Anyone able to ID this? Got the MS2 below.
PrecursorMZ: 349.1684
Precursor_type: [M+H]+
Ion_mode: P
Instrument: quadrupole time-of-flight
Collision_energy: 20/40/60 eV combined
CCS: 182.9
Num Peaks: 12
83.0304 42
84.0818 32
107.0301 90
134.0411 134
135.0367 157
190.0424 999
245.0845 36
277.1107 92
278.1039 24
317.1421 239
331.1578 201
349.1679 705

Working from [M+H]+: M = 349.1684 - 1.0073 = 348.1611 Da.
59 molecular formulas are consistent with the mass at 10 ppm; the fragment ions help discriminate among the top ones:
C18H25N2O3P +2.4 ppm, 86%
C9H23ClF2N8O2 +3.1 ppm, 80%
C17H21FN4O3 +3.9 ppm, 99%
In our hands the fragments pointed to C17H21FN4O3: +3.9 ppm, RDBE 9.
Assign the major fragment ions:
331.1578 C17H20FN4O2+, loss of water (H2O)
317.1421 C16H18FN4O2+, loss of methanol (CH4O)
277.1107 C13H14FN4O2+, loss of C4H8O
245.0845 C12H10FN4O+, loss of C5H12O2
190.0424 C9H5FN3O+, loss of C8H17NO2
Explained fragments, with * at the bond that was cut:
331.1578 *C(COC)CN(CC(*)(C)C)C(=O)c1cnn(-c2ccc(F)cc2)n1
317.1421 *CC1CN(C(=O)c2cnn(-c3ccc(F)cc3)n2)CC(C)(C)O1
190.0424 *C(=O)c1cnn(-c2ccc(F)cc2)n1
Final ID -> COCC1CN(C(=O)c2cnn(-c3ccc(F)cc3)n2)CC(C)(C)O1 | C17H21FN4O3
